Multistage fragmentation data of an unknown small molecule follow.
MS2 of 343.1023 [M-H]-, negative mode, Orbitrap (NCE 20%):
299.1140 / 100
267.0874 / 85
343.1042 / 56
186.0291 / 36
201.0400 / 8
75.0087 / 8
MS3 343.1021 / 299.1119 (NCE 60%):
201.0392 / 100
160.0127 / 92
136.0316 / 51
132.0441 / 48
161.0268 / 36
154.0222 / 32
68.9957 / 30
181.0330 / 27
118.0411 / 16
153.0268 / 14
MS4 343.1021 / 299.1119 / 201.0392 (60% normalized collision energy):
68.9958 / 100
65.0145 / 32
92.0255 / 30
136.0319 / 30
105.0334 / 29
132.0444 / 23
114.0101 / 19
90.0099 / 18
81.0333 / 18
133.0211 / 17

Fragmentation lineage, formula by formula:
C14H14F3N4O3-, minus CO2 gives C13H14F3N4O-, minus C6H10O gives C7H4F3N4-
Which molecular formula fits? C14H15F3N4O3
Structure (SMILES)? COCC1(C(=O)O)CCN(c2nccn3nc(C(F)(F)F)cc23)C1
